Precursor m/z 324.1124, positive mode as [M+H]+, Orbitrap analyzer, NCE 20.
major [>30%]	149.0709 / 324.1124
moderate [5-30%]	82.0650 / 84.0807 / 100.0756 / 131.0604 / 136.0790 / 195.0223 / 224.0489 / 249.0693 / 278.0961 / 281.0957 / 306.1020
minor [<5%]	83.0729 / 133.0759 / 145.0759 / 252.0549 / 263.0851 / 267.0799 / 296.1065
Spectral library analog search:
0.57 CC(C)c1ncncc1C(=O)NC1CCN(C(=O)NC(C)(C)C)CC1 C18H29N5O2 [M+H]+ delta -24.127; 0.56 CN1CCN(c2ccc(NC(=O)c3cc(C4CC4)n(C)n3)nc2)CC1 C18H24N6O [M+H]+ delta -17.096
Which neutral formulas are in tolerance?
C13H17N5O3S (-0.3 ppm), C14H23Cl2NO3 (-1.2 ppm), C10H21ClF3N3OS (+1.6 ppm), C21H13N3O (-2.3 ppm), C8H18ClN9OS (+2.4 ppm); 26 CHNOPSFCl formulas within 5 ppm
Elemental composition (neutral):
C13H17N5O3S
Which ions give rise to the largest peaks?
306.1020 C13H16N5O2S+; 100.0756 C5H10NO+; 84.0807 C5H10N+; 83.0729 C5H9N+; 82.0650 C5H8N+
Best-matching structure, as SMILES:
Cn1nnnc1-c1cccc(S(=O)(=O)N2CCC(CO)C2)c1
